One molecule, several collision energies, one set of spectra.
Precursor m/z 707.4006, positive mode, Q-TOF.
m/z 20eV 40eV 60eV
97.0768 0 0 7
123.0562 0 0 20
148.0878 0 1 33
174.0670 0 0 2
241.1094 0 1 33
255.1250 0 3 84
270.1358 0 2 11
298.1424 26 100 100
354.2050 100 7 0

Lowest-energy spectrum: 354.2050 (C18H24N7O+) on top. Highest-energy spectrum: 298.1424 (C14H16N7O+) on top.
1. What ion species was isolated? [2M+H]+
2. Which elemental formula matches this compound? C18H23N7O
3. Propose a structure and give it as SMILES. CCc1c(C(=O)Nc2cccc(-c3nnnn3C)c2)cnn1C(C)(C)C
